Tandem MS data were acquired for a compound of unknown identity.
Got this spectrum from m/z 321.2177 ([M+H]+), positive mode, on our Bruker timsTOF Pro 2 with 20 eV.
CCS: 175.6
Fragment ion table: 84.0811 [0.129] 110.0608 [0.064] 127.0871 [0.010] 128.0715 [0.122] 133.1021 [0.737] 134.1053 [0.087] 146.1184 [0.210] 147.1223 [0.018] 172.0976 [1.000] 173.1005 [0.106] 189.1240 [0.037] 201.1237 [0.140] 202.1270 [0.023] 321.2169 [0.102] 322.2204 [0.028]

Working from [M+H]+: M = 321.2177 - 1.0073 = 320.2104 Da.
16 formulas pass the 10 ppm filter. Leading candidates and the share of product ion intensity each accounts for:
C18H28N2O3 +1.3 ppm, 84%
C16H30F2N2S +2.0 ppm, 42%
C15H29FN2O4 -2.2 ppm, 54%
C15H32N2O3S -9.2 ppm, 59%
C14H24N8O +9.7 ppm, 35%
Note: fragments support C18H28N2O3 best. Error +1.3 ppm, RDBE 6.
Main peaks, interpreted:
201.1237 C9H17N2O3+, loss of C9H12
172.0976 C8H14NO3+, loss of C10H15N
146.1184 C7H16NO2+, loss of C11H13NO
133.1021 C10H13+, loss of C8H16N2O3
128.0715 C6H10NO2+, loss of C12H19NO
110.0608 C6H8NO+, loss of C12H21NO2
84.0811 C5H10N+, loss of C13H19NO3; tetrahydropyridinium (piperidine type)
Annotation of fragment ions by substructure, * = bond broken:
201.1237 *CNC(=O)N1CCCC(OCCO)C1
172.0976 *C(=O)N1CCCC(OCCO)C1
146.1184 *N1CCCC(OCCO)C1
133.1021 *Cc1c(C)cc(C)cc1C
All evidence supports C18H28N2O3 with the connectivity Cc1cc(C)c(CNC(=O)N2CCCC(OCCO)C2)c(C)c1.
